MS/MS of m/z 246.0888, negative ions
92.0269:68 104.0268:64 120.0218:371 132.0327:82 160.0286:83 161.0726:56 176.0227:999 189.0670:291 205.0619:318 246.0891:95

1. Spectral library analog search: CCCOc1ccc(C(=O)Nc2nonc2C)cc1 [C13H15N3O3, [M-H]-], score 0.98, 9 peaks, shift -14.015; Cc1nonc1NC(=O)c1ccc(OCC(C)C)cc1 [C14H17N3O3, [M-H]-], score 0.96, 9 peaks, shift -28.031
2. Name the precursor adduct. [M-H]-
3. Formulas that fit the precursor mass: C12H13N3O3 (+1.6 ppm), C9H14FN3O4 (-3.1 ppm), C9H17ClF3NO (+4.0 ppm), C10H18NO4P (-5.1 ppm), C10H10FN7 (-8.5 ppm); 14 CHNOPSFCl formulas within 10 ppm
4. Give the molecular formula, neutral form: C12H13N3O3
5. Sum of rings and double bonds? 8
6. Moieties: amide, benzene ring
7. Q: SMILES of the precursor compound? CCOc1ccc(C(=O)Nc2nonc2C)cc1
8. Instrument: Bruker timsTOF Pro 2
9. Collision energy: 20 eV
10. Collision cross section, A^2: 159.3
